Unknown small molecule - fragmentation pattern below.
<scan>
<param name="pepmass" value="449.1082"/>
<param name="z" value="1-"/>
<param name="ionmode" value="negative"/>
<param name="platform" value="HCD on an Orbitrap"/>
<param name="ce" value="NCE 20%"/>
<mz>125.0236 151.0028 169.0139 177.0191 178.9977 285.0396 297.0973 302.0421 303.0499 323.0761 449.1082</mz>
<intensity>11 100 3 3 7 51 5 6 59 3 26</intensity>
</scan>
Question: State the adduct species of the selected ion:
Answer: [M-H]-
Question: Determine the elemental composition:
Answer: C21H22O11
Question: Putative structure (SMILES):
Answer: CC1OC(OC2C(=O)c3c(O)cc(O)cc3OC2c2ccc(O)c(O)c2)C(O)C(O)C1O
Question: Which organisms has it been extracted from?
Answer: Smilax glabra, Vitis vinifera, among others
